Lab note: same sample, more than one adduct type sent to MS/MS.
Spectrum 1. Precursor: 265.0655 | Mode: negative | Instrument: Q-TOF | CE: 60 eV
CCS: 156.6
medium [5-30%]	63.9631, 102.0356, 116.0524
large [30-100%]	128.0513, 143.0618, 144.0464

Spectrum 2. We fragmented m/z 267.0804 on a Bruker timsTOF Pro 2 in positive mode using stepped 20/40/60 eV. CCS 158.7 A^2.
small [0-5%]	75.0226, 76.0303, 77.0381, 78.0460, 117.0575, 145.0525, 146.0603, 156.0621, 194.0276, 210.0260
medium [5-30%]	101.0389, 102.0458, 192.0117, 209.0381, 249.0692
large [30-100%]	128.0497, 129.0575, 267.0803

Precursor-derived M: 266.0728 from 265.0655 as [M-H]-, 266.0731 from 267.0804 as [M+H]+.
{"formula": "C12H14N2O3S", "fragments": "from the [M+H]+ precursor, 249.0692 C12H13N2O2S+; 209.0381 C9H9N2O2S+; 192.0117 C9H6NO2S+; 129.0575 C9H7N+; 128.0497 C9H6N+", "smiles": "CC(O)CNS(=O)(=O)c1cccc2ccncc12"}
